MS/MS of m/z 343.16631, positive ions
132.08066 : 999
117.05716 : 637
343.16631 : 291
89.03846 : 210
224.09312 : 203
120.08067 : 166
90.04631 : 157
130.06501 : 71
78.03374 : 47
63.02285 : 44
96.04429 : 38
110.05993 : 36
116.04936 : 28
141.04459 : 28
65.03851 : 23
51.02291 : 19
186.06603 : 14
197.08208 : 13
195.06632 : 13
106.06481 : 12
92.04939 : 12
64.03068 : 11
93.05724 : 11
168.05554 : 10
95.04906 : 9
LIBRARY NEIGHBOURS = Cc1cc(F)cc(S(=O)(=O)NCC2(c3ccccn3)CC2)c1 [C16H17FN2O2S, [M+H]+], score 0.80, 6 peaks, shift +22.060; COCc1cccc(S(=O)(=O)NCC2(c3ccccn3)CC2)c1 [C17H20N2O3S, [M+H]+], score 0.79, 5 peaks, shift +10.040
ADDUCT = [M+H]+
CANDIDATE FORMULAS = C20H18N6 (-0.8 ppm), C16H29ClF2OS (-1.6 ppm), C10H24FN6O4P (+2.8 ppm), C9H20F6N6O (-3.6 ppm), C17H24F2N2OS (+3.8 ppm); 28 CHNOPSFCl formulas within 5 ppm
FORMULA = C20H18N6
SMILES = c1ccc(-n2ncc3c(N4CCC(c5ccccn5)C4)ncnc32)cc1
NAME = 2-(1-{1-phenyl-1H-pyrazolo[3,4-d]pyrimidin-4-yl}pyrrolidin-3-yl)pyridine
INSTRUMENT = Orbitrap ID-X, MSn scans merged into one pseudo-MS2
COLLISION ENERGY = NCE 20/40/45/60 merged
